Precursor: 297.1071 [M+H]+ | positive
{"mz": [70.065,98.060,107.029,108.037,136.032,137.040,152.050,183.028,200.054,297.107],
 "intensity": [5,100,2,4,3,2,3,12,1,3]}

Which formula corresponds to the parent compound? C14H17FN2O2S
In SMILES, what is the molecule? CSCc1cc(C(=O)NC2CC(=O)N(C)C2)ccc1F
Which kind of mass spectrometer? Bruker timsTOF Pro 2
Collision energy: stepped 20/40/60 eV
CCS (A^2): 174.8
